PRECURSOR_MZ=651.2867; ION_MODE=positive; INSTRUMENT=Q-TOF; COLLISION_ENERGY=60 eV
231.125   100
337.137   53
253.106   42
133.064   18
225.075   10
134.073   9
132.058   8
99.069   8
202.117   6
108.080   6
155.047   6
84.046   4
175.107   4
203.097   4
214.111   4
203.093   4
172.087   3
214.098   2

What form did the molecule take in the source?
[2M+Na]+
Neutral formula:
C15H18N6O2
Key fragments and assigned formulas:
253.106 C12H14N4NaO+; 231.125 C12H15N4O+; 225.075 C10H10N4NaO+; 134.073 C7H8N3+; 84.046 C4H6NO+
Can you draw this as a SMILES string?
Cc1noc(C2C(C)OCCN2Cc2cn3cccnc3n2)n1
Which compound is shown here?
(2R,3S)-4-({imidazo[1,2-a]pyrimidin-2-yl}methyl)-2-methyl-3-(3-methyl-1,2,4-oxadiazol-5-yl)morpholine
